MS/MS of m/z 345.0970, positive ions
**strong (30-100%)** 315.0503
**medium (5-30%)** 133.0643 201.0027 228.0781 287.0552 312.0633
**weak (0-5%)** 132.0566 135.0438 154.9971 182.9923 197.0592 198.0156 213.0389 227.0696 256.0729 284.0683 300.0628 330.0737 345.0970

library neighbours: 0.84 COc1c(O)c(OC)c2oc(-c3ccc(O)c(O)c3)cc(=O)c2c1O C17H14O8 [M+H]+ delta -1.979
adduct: [M+H]+
neutral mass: 344.0896
formula: C18H16O7
fragments: 330.0737 C17H14O7+; 315.0503 C16H11O7+; 312.0633 C17H12O6+; 287.0552 C15H11O6+; 284.0683 C16H12O5+
rdbe: 11
class: Phenylpropanoids and polyketides > Flavonoids > O-methylated flavonoids
np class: Shikimates and Phenylpropanoids; Flavonoids
smiles: c1(OC)ccc(-c2cc(=O)c3c(O)c(OC)c(O)c(OC)c3o2)cc1
name: Nevadensin
reported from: Mentha x piperita, Limnophila geoffrayi, among others
instrument: Orbitrap ID-X
collision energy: 45% (normalized)
